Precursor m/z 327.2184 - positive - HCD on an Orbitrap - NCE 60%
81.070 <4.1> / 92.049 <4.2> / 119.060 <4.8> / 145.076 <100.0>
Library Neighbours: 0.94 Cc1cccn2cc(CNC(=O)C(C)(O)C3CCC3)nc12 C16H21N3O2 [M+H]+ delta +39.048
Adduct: [M+H]+
Candidate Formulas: C19H26N4O (+1.4 ppm), C15H31FO6 (+2.0 ppm), C16H27FN4O2 (-2.1 ppm), C9H27FN10S (-4.2 ppm), C18H31ClN2O (-4.2 ppm); 10 CHNOPSFCl formulas within 5 ppm
Formula: C19H26N4O
Fragments: 145.076 C9H9N2+, 119.060 C7H7N2+, 81.070 C6H9+
Smiles: CC(NC(=O)NC1CCC2CCCC2C1)c1nc2ccccc2[nH]1
